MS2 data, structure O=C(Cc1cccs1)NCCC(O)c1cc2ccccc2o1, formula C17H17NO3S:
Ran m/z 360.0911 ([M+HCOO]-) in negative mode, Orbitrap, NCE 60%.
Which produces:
LARGE: 44.9977. MEDIUM: 41.9980, 117.0339.
